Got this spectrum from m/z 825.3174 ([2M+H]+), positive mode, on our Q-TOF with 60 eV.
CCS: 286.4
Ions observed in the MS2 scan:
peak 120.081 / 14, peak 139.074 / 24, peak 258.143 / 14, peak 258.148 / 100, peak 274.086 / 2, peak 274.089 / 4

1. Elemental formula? C21H24N4O3S
2. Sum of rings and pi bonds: 12
3. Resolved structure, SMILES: Cc1ccc(N(CCC(=O)Nc2cnn(C)c2)S(=O)(=O)c2ccc(C)cc2)cc1
4. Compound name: N-(1-methyl-1H-pyrazol-4-yl)-3-[N-(4-methylphenyl)-4-methylbenzenesulfonamido]propanamide
